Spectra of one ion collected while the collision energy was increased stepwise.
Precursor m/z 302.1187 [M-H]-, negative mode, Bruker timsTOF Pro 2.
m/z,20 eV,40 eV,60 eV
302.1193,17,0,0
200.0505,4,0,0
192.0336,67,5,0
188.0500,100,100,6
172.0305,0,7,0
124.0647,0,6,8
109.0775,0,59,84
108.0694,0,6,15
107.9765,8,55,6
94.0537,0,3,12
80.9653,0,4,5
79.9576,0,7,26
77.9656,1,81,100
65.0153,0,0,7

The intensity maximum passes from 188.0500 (C6H10N3O2S-) at low energy to 77.9656 (NO2S-) at high energy.
{"formula": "C12H21N3O4S", "smiles": "CC(C)c1nc(S(=O)(=O)NCC(C(=O)O)C(C)C)c[nH]1"}
